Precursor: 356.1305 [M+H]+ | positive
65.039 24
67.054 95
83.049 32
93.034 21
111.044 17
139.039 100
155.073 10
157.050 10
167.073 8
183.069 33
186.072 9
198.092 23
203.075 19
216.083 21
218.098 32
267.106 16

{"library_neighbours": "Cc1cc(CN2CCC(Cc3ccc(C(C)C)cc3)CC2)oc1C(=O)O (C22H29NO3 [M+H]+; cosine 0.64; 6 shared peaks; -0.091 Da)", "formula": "C20H18FNO4", "smiles": "COc1cccc(-c2ccc(NC(=O)C3=C(C(=O)O)CCC3)c(F)c2)c1", "name": "Vidofludimus", "instrument": "Orbitrap ID-X", "collision_energy": "NCE 60%"}
